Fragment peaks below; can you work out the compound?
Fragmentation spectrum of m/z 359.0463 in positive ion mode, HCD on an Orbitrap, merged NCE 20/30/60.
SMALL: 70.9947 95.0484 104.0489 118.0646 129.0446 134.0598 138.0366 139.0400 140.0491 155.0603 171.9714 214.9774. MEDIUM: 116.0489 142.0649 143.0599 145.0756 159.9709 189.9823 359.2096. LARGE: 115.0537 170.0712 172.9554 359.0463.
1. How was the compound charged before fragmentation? [M+H]+
2. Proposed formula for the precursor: C17H13Cl2N4O+
3. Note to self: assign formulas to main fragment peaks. 172.9554 C7H3Cl2O+, 170.0712 C10H8N3+, 145.0756 C9H9N2+
4. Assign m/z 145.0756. C9H9N2+
5. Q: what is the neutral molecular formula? C17H12Cl2N4O
6. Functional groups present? amide; benzene ring; pyrazole; aryl chloride
7. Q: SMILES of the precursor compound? O=C(NN=Cc1cn[nH]c1-c1ccccc1)c1ccc(Cl)cc1Cl
